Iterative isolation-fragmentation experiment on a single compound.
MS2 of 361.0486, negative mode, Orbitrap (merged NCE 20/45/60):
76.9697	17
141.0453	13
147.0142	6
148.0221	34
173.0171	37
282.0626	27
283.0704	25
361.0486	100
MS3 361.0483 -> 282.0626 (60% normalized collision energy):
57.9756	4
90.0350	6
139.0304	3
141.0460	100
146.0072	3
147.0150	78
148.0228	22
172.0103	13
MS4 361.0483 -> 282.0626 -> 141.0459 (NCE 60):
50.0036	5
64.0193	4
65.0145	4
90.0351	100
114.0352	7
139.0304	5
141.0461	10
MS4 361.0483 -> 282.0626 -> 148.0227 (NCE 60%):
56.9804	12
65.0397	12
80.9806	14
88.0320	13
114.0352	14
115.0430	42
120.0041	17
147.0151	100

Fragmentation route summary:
C17H14FN2O2S2- -(CH3O2S)-> C16H11FN2S-
ADDUCT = [M-H]-
FORMULA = C17H15FN2O2S2
SMILES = CS(=O)(=O)Nc1ccc(-c2csc(Cc3ccc(F)cc3)n2)cc1
